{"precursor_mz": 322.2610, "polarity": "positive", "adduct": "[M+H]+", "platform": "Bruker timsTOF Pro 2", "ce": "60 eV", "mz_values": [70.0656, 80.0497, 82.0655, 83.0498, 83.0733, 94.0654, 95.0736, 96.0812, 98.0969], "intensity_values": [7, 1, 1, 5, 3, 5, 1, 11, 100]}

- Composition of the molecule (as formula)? C17H31N5O
- What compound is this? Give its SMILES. CC(C)(C)n1cc(CNC2CCN(CC3CCOC3)CC2)nn1
- Assigned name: N-[(1-tert-butyl-1H-1,2,3-triazol-4-yl)methyl]-1-[(oxolan-3-yl)methyl]piperidin-4-amine
